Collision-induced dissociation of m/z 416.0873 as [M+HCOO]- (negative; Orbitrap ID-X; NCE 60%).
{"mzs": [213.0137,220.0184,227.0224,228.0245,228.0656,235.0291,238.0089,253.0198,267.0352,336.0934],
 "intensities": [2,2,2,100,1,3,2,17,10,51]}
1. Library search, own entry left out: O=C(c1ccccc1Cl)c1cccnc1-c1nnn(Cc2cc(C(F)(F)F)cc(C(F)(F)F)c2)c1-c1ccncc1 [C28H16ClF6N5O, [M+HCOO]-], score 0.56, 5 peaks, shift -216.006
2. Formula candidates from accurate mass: C14H15F6N3S (0.0 ppm), C9H21F3N3O5PS (-0.2 ppm), C17H17F3NO3P (-1.9 ppm), C17H9N9O2 (+3.2 ppm), C11H16F3N5O4S (+4.3 ppm); 69 CHNOPSFCl formulas within 5 ppm
3. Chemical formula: C14H15F6N3S
4. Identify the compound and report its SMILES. FC(F)(F)c1cc(NC(=S)NCC2CCCN2)cc(C(F)(F)F)c1
